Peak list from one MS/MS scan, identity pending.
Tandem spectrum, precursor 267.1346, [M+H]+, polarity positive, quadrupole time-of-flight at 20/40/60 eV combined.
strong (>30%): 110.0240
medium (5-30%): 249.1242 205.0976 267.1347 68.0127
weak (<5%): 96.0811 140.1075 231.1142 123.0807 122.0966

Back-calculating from [M+H]+, 267.1346 - 1.0073 yields a neutral mass of 266.1273 Da.
How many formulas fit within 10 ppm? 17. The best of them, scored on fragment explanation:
C13H18N2O4 +2.5 ppm, 95%
C11H20F2N2OS +3.3 ppm, 22%
C7H19N6O3P +6.4 ppm, 16%
C11H15FN6O -6.8 ppm, 5%
Note: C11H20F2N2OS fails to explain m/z 110.0240, but C13H18N2O4 accounts for it as C5H4NO2+.
Formula C13H18N2O4 matches the most product ion signal (+2.5 ppm, 6 rings plus double bonds).
Fragment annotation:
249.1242 C13H17N2O3+, loss of water (H2O)
205.0976 C11H13N2O2+, loss of C2H6O2
110.0240 C5H4NO2+, loss of C8H15NO2
96.0811 C6H10N+, loss of C7H9NO4
68.0127 C3H2NO+, loss of C10H17NO3
Identity: 3-[1-(5-methyl-1,3-oxazole-4-carbonyl)piperidin-3-yl]propanoic acid, C13H18N2O4, structure Cc1ocnc1C(=O)N1CCCC(CCC(=O)O)C1.
